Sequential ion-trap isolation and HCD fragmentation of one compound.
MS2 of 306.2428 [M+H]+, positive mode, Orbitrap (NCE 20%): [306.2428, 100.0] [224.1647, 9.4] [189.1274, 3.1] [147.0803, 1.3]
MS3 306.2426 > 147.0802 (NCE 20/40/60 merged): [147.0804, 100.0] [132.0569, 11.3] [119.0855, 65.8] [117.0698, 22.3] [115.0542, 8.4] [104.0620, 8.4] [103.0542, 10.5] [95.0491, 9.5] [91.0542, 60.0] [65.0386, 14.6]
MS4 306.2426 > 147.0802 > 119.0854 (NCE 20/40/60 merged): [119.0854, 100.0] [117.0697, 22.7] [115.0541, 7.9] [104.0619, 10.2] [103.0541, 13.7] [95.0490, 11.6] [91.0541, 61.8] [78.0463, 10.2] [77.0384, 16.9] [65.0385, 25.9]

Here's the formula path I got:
C19H32NO2+ -(C9H21NO)-> C10H11O+ -(CO)-> C9H11+
1. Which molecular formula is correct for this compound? C19H31NO2
2. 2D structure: Cc1ccc(C(C)C)c(OCC(O)CNC2CCCCC2)c1
